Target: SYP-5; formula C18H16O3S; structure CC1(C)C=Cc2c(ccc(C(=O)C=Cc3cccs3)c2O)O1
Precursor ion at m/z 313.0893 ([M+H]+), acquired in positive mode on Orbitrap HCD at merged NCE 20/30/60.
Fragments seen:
ABUNDANT (30-100%) | 203.0704
LESS ABUNDANT (5-30%) | 137.0056, 147.0806, 161.0236, 185.0601, 313.0896
LOW ABUNDANCE (0-5%) | 91.0543, 109.0107, 109.0649, 119.0857, 129.0700, 149.0236, 151.0393, 160.0522, 161.0599, 163.0392, 175.0758
